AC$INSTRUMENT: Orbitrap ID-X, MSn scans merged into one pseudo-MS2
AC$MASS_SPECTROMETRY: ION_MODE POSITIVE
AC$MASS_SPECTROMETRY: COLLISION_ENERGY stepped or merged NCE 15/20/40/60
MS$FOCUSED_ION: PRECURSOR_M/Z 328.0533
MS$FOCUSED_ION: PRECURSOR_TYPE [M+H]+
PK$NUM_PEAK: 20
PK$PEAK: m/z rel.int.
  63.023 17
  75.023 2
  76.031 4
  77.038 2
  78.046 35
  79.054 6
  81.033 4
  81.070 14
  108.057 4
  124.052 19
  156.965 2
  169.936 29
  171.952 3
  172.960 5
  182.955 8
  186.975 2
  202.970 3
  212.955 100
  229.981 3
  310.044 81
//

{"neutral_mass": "327.0470", "precursor_ion": "C14H19BrNO3+", "fragments": "310.044 C14H17BrNO2+, 212.955 C8H6BrO2+, 169.936 C6H3BrO+, 124.052 C7H8O2+, 78.046 C6H6+", "neutral_losses": "H2O (water) to 310.044", "formula": "C14H18BrNO3", "rdbe": "6", "groups": "amide; alcohol; methoxy; benzene ring; aryl bromide", "smiles": "COc1ccc(Br)c(C(=O)NCC2(O)CCCC2)c1"}
